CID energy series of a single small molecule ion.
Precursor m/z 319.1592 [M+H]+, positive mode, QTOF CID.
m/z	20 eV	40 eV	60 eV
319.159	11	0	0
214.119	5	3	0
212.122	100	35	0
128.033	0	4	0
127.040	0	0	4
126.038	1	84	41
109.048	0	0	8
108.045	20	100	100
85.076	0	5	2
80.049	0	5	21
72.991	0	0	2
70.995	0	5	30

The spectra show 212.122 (C10H18N3S+) as the strongest signal at low energy, with 108.045 (C6H6NO+) taking its place at high energy.
Annotate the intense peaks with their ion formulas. 212.122 C10H18N3S+, 126.038 C6H8NS+, 108.045 C6H6NO+, 80.049 C5H6N+
Suggest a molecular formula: C16H22N4OS
Annotated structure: c1(CN2CCN(C(=O)c3c[nH]cc3C)CC2)csc(CC)n1
